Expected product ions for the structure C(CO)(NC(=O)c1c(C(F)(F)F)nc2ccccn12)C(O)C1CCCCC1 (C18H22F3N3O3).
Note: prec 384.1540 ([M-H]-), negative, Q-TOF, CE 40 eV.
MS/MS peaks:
{"data": {"86.024": 40, "137.097": 103, "185.033": 999}}
CCS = 192.5
